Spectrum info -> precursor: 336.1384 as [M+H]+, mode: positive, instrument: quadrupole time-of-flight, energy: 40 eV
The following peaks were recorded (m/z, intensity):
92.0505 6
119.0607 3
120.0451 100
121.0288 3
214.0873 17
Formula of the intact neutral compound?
C16H21N3O3S
What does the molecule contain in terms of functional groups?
amide; benzene ring; alkyne
What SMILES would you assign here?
O=C(CCCC#C)Nc1ccc(C(=O)N=S(C)(=O)N(C)C)cc1
